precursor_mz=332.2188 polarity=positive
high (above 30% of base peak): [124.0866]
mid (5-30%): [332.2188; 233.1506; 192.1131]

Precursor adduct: [M+H]+
Write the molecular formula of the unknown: C16H25N7O
Identify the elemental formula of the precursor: C16H26N7O+
What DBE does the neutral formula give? 8
What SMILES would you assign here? CCn1nc(C)c(CNCC2CCC(c3nc(C4CC4)n[nH]3)O2)n1
Which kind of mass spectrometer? Orbitrap ID-X
Collision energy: NCE 30
